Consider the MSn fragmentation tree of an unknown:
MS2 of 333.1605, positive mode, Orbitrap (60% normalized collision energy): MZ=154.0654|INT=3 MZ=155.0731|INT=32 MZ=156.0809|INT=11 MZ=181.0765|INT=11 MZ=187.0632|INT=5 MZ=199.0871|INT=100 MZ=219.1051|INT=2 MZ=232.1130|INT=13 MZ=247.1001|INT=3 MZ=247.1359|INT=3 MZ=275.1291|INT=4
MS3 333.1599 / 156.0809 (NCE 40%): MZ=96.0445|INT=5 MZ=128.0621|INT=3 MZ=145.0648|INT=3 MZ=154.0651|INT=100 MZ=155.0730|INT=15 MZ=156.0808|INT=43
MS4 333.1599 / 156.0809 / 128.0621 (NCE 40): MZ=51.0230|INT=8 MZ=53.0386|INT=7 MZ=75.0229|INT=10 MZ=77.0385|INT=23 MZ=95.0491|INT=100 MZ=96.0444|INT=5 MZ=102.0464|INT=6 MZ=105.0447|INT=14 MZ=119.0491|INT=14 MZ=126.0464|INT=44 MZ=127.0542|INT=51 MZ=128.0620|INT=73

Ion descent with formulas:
C21H21N2O2+, minus C10H11NO2 gives C11H10N+, minus CH2N gives C10H8+
Question: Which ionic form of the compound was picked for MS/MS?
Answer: [M+H]+
Question: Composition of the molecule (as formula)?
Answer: C21H20N2O2
Question: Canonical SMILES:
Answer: COc1cccc(C(C)NC(=O)c2ccc(-c3ccncc3)cc2)c1
Question: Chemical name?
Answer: ROCK inhibitor-2
